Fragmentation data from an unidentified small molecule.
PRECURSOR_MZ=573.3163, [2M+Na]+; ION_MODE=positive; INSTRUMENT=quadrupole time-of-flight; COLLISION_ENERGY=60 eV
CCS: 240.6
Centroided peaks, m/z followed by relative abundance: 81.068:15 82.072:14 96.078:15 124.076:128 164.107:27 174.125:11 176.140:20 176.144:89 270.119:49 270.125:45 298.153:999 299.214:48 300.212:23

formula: C15H21N3O2
groups: amide, pyrrolidine
smiles: CC(C)c1nnc(C23CCC2CCN3C(=O)C2CC2)o1
